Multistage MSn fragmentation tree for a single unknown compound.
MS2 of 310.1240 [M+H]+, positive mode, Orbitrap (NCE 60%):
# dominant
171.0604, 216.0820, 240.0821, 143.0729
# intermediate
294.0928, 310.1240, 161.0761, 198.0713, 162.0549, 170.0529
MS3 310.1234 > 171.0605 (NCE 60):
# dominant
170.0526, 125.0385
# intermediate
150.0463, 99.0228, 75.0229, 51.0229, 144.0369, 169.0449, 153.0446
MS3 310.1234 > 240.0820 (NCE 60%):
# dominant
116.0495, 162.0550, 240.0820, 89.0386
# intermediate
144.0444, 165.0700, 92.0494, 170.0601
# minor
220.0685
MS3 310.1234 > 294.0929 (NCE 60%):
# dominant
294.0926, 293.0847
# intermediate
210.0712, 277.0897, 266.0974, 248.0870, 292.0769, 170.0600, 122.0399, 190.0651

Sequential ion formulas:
C19H17FNO2+ -(CH4)-> C18H13FNO2+
What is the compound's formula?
C19H16FNO2
Structure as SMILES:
c1(CC)c(O)cc(-c2ccc(F)cc2)n(-c2ccccc2)c1=O
